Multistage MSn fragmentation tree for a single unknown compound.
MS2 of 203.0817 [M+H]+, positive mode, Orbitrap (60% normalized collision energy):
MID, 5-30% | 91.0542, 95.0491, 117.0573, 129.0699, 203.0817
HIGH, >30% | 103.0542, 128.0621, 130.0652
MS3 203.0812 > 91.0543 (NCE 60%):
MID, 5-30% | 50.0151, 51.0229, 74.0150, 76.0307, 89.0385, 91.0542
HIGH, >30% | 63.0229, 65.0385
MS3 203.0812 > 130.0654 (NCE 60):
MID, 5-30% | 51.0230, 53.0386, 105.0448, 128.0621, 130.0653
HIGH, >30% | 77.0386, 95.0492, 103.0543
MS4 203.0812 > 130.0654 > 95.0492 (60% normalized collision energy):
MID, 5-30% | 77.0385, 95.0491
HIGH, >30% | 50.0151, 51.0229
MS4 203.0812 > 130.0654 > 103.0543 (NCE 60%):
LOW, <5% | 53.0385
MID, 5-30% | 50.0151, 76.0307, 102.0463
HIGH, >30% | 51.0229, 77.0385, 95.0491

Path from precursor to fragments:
C11H11N2O2+ -(C4H4N2O2)-> C7H7+
Q: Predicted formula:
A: C11H10N2O2
Q: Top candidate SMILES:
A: Cc1ccccc1-c1cc(C(=O)O)[nH]n1
